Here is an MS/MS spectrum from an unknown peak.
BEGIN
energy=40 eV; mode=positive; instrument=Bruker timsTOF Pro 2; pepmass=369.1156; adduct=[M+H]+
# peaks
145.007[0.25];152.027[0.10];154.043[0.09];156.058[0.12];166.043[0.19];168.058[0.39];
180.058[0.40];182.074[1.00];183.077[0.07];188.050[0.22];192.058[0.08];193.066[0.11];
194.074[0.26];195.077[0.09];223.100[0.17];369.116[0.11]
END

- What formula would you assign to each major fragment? 223.100 C12H16ClN2+, 194.074 C11H13ClN+, 182.074 C8H12N3S+, 180.058 C10H11ClN+, 168.058 C7H10N3S+, 166.043 C7H8N3S+, 156.058 C8H11ClN+, 145.007 C4H5N2O2S+
- Which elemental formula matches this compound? C16H21ClN4O2S
- Which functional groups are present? aniline nitrogen; sulfonamide; benzene ring; imidazole; aryl chloride
- Propose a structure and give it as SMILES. Cc1c(Cl)cccc1N1CCCN(S(=O)(=O)c2cn(C)cn2)CC1
